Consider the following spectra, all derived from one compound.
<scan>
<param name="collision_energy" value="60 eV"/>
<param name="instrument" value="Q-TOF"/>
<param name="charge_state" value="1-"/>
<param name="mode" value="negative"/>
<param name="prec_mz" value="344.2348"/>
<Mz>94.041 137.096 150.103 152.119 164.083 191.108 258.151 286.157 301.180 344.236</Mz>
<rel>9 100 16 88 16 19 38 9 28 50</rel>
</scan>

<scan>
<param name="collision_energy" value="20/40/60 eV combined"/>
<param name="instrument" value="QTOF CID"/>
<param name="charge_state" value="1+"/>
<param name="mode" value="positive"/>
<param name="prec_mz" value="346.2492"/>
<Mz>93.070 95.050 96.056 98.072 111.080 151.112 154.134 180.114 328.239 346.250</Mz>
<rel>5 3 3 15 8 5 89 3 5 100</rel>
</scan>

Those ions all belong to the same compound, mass 345.2421 from 344.2348 as [M-H]-; 345.2419 from 346.2492 as [M+H]+.
1. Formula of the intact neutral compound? C20H31N3O2
2. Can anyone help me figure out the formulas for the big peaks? from the [M+H]+ precursor, 154.134 C8H16N3+; 151.112 C10H15O+; 111.080 C7H11O+; 98.072 C4H8N3+; 93.070 C7H9+
3. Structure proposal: CC(C)Cc1cc(NC(=O)CC23CC4CC(CC(O)(C4)C2)C3)n(C)n1
